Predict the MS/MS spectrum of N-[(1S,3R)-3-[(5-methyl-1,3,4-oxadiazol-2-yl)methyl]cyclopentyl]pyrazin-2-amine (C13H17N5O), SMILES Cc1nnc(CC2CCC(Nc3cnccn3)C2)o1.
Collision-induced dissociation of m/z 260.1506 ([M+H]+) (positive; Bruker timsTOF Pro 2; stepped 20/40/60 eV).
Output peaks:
mz,intensity,formula
260.151,99,C13H18N5O+
242.141,14,C13H16N5+
204.114,11,
165.103,100,C9H13N2O+
99.056,28,C4H7N2O+
96.056,27,C4H6N3+
